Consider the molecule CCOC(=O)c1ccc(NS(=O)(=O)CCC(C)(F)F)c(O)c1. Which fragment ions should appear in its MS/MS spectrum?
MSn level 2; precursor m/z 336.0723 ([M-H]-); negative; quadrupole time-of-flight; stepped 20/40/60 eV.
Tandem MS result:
```text
63.9639 [5.5]
107.0384 [4.2]
157.0141 [100.0]
180.0667 [12.0]
336.0730 [83.1]
```
Ion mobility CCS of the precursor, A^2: 174.3
